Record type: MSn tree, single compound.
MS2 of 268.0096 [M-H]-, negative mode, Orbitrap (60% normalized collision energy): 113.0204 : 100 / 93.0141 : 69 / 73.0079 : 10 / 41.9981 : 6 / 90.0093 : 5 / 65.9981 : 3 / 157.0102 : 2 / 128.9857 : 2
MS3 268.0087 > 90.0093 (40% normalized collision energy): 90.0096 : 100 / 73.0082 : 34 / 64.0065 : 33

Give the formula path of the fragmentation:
C11H5ClF2N3O- -(C7H5ClF2O)-> C4N3-
Formula	C11H6ClF2N3O
Smiles	O=C(Nc1cnc(Cl)nc1)c1ccc(F)c(F)c1
